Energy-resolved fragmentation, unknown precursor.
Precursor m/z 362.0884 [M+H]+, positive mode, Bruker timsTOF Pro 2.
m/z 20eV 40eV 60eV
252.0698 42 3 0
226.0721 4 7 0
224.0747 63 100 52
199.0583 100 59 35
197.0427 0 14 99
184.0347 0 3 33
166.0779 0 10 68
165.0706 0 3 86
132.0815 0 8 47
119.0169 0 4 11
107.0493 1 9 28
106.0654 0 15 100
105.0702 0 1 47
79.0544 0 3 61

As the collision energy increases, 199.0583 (C13H11S+) gives way to 106.0654 (C7H8N+) as the dominant ion.
fragments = 252.0698 C12H14NO3S+; 224.0747 C11H14NO2S+; 199.0583 C13H11S+; 197.0427 C13H9S+; 132.0815 C9H10N+; 119.0169 C4H7O2S+; 106.0654 C7H8N+; 79.0544 C6H7+
formula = C18H19NO3S2
smiles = O=C(NC1CCS(=O)(=O)C1)C(Sc1ccccc1)c1ccccc1
